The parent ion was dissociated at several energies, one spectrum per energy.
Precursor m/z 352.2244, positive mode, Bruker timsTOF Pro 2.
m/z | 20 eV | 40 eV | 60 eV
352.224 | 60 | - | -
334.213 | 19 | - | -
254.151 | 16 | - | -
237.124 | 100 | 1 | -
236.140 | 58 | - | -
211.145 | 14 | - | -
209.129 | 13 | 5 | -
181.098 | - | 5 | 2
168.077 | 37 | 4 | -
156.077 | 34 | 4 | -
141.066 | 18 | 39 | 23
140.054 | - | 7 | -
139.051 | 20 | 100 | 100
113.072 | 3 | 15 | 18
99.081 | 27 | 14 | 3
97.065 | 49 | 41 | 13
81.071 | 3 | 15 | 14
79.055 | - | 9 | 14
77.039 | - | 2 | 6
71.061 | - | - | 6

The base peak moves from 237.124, C12H17N2O3+, at the lowest energy to 139.051, C6H7N2O2+, at the highest.
- What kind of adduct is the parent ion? [M+H]+
- Identify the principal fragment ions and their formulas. 334.213 C18H28N3O3+; 254.151 C12H20N3O3+; 237.124 C12H17N2O3+; 236.140 C12H18N3O2+; 211.145 C11H19N2O2+; 209.129 C11H17N2O2+; 168.077 C7H10N3O2+; 156.077 C6H10N3O2+
- Assigned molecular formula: C18H29N3O4
- Structure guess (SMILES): Cc1nn(C)c(OCC2CCCCO2)c1C(=O)NCCC1(O)CCC1
